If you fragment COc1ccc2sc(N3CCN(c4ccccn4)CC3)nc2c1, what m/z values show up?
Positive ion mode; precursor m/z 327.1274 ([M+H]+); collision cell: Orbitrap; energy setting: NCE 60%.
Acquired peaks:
**BIG PEAKS [30-100%]** 121.0759 [C7H9N2+] 147.0916 [C9H11N2+] 207.0588 [C10H11N2OS+]
**MID-SIZE PEAKS [5-30%]** 78.0337 [C5H4N+] 94.0650 96.0442 132.0681 [C8H8N2+] 164.0404 [C8H8N2S+] 180.0479 192.0353 [C9H8N2OS+]
**SMALL PEAKS [0-5%]** 105.0446 [C6H5N2+] 119.0603 [C7H7N2+] 139.0212 165.0243 [C8H7NOS+] 166.0322 [C8H8NOS+]
